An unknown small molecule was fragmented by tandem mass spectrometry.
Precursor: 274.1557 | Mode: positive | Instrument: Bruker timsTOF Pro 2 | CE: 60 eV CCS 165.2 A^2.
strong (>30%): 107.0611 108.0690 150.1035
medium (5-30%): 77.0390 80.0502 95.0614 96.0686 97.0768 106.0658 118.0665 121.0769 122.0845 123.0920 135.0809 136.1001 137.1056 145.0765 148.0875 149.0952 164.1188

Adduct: [M+H]+
Formula: C15H19N3O2
Groups: aniline nitrogen; morpholine; furan; pyrimidine
Smiles: CCc1cc(N2CCOC(c3ccco3)C2)nc(C)n1
Name: 4-(6-ethyl-2-methylpyrimidin-4-yl)-2-(furan-2-yl)morpholine
